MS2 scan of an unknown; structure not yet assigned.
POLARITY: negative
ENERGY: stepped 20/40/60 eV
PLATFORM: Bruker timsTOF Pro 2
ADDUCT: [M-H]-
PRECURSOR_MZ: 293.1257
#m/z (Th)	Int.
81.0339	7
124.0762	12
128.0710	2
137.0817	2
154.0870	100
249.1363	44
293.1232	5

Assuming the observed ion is [M-H]-, M is 293.1257 + 1.0073 = 294.1330 Da.
10 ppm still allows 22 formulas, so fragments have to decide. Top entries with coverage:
C13H18N4O4 +0.6 ppm, 100%
C10H19FN4O5 -3.3 ppm, 100%
C8H19ClN8O2 +3.5 ppm, 100%
C11H23N2O5P -5.0 ppm, 100%
C12H23ClN2O4 -5.6 ppm, 100%
Parsimony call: C13H18N4O4 (+0.6 ppm, RDBE 7) beats C10H19FN4O5, which covers the fragments equally but needs more heteroatom kinds.
Top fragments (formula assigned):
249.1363 C12H17N4O2-, loss of carbon dioxide (CO2)
154.0870 C8H12NO2-, loss of C5H5N3O2
124.0762 C7H10NO-, loss of C6H7N3O3
81.0339 C5H5O-, loss of C8H12N4O3
These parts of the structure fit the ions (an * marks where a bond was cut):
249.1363 *C1Cn2c(C)nnc2CN1C(=O)C1CC(C)CO1
Note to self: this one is Cc1nnc2n1CC(C(=O)O)N(C(=O)C1CC(C)CO1)C2, C13H18N4O4.
